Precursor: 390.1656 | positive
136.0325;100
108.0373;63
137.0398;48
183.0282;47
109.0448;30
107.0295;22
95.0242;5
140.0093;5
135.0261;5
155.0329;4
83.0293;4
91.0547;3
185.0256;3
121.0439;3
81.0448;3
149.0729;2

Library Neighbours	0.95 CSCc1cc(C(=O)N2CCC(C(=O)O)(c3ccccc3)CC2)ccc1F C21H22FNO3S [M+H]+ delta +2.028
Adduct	[M+H]+
Formula	C20H24FN3O2S
Fragments	183.0282 C9H8FOS+; 137.0398 C8H6FO+; 109.0448 C7H6F+; 108.0373 C7H5F+; 107.0295 C7H4F+
Smiles	CSCc1cc(C(=O)NC2CCOC2c2cnn(CC3CC3)c2)ccc1F
Instrument	Bruker timsTOF Pro 2
Collision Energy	60 eV
Ccs	204.2
